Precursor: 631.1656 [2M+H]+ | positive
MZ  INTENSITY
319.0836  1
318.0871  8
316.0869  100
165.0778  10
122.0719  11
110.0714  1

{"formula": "C14H13N5O2S", "precursor_ion": "C28H27N10O4S2+", "groups": "amide; thiophene", "smiles": "O=C(NCc1nnc2n1CCC2)c1cc(-c2cccs2)on1", "instrument": "Bruker timsTOF Pro 2", "collision_energy": "stepped 20/40/60 eV", "ccs": "230.8"}
